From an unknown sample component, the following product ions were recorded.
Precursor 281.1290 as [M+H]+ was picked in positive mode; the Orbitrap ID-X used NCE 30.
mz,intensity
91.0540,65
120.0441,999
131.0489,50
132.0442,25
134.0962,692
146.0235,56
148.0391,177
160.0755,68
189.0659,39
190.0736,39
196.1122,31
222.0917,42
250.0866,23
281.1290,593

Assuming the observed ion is [M+H]+, M is 281.1290 - 1.0073 = 280.1217 Da.
Within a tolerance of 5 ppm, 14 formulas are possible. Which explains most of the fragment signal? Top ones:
C8H18FN6O2P +1.6 ppm, 46%
C17H16N2O2 +1.9 ppm, 100%
C14H17FN2O3 -2.1 ppm, 99%
C7H14F2N8O2 +3.4 ppm, 56%
Chosen: C17H16N2O2. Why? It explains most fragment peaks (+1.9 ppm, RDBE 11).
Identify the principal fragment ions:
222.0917 C15H12NO+, loss of C2H5NO
190.0736 C10H10N2O2+, loss of C7H7
160.0755 C10H10NO+, loss of C7H7NO
148.0391 C8H6NO2+, loss of C9H11N
146.0235 C8H4NO2+, loss of C9H13N
134.0962 C9H12N+, loss of C8H5NO2
131.0489 C9H7O+, loss of C8H10N2O
120.0441 C7H6NO+, loss of C10H11NO
91.0540 C7H7+, loss of C10H10N2O2; benzyl/tropylium
Which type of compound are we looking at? Benzodiazepines / 1,4-benzodiazepines
Conclusion: cyclopeptine, C17H16N2O2, CN1C(=O)c2ccccc2NC(=O)C1Cc1ccccc1.
